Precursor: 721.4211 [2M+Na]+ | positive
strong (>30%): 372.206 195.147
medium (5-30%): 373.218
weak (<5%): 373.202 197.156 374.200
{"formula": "C19H28FN3O2", "smiles": "N(C)(C)CCN(CC1CCCO1)C(=O)NC1CCc2c(F)cccc21", "instrument": "Bruker timsTOF Pro 2", "collision_energy": "20/40/60 eV combined", "ccs": "267.6"}
